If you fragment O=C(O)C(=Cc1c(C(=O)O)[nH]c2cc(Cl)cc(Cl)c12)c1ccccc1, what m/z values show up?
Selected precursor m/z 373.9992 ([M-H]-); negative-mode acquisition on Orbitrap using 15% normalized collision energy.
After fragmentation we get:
[286.018  93 | 327.992  14 | 330.008  100 | 373.997  9]
